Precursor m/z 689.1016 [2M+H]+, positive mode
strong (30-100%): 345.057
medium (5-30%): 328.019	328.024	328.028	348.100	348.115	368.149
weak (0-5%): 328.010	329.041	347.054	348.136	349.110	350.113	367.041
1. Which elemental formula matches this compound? C16H12N2O5S
2. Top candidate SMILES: c1cc(=O)oc2ccc(S(=O)(=O)Nc3cccc(C(N)=O)c3)cc12
3. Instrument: Bruker timsTOF Pro 2
4. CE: 20 eV
5. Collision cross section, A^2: 247.5
